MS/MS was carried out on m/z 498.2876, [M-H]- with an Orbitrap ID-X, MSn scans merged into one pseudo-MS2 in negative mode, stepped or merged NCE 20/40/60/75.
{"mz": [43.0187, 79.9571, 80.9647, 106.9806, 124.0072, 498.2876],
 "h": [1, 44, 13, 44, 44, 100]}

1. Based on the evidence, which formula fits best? C26H45NO6S
2. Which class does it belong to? Lipids and lipid-like molecules > Steroids and steroid derivatives > Bile acids, alcohols and derivatives
3. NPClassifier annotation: Terpenoids / Steroids / Cholane steroids
4. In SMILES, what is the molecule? C1(O)CCC2(C)C(C1)CC(O)C1C2CCC2(C)C(C(C)CCC(=O)NCCS(=O)(=O)O)CCC12
5. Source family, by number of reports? Hominidae
